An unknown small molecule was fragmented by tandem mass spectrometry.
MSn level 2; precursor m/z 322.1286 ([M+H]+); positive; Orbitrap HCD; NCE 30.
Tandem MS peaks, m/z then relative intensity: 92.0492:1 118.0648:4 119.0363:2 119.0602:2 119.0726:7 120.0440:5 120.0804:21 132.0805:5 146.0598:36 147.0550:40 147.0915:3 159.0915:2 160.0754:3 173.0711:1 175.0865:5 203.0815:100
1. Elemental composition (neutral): C17H15N5O2
2. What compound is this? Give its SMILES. O=C(Cn1nnn(-c2ccccc2)c1=O)N1CCc2ccccc21
